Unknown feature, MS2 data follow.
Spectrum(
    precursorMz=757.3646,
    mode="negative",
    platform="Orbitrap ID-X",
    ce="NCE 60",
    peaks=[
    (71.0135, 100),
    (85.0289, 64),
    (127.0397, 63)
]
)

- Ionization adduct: [M+HCOO]-
- The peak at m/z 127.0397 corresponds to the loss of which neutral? C31H50O13
- Which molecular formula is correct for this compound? C36H56O14
- Compound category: Steroid lactones
- Biosynthetic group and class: Terpenoids / Steroids / Cardenolides
- Structure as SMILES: COC1C(O)C(OC2CC(O)C3(C)C(CCC4C3CCC3(C)C(C5=CC(=O)OC5)CCC43O)C2)OC(C)C1OC1OC(CO)C(O)C(O)C1O
- Best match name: Acobioside a
